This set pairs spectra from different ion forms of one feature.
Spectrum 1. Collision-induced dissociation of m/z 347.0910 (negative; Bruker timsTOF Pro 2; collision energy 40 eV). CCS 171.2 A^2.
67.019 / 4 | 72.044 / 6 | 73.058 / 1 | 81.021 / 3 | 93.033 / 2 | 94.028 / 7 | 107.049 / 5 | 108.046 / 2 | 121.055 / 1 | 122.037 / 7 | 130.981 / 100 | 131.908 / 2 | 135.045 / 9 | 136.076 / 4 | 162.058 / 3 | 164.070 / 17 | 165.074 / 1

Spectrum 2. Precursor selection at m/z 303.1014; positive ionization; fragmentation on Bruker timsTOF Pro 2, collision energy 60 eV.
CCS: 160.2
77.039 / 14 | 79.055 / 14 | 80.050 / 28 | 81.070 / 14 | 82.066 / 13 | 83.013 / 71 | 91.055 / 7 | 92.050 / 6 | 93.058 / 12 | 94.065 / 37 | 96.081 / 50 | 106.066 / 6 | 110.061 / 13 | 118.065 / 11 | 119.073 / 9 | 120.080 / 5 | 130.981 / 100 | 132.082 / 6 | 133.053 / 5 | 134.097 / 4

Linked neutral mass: 302.0928 from 347.0910 as [M+HCOO]-, 302.0941 from 303.1014 as [M+H]+
1. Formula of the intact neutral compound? C12H18N2O5S
2. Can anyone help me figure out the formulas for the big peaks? from the [M+H]+ precursor, 130.981 C4H3O3S+, 96.081 C6H10N+, 94.065 C6H8N+, 83.013 C4H3O2+, 80.050 C5H6N+
3. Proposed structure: CNC(=O)CC1(O)CCCN(S(=O)(=O)c2ccco2)C1
